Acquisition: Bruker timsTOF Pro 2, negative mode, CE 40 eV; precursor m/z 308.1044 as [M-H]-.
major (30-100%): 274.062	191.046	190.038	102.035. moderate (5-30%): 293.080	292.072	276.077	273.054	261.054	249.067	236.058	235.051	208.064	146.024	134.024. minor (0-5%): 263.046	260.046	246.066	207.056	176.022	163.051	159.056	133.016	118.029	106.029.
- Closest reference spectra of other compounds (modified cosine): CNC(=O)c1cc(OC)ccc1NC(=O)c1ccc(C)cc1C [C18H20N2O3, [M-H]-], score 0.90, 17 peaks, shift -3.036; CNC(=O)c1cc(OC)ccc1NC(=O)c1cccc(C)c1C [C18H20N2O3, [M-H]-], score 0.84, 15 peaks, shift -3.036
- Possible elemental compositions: C10H20F4NO3P (-0.1 ppm), C17H15N3O3 (+1.1 ppm), C13H19F3NO2P (+3.6 ppm), C14H19N3O3S (-9.8 ppm); 40 CHNOPSFCl formulas within 10 ppm
- Which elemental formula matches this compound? C17H15N3O3
- What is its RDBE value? 12
- Can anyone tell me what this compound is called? 2-(4-cyanobenzamido)-5-methoxy-N-methylbenzamide
- Translate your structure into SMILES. N(C(=O)c1ccc(C#N)cc1)c1ccc(OC)cc1C(=O)NC
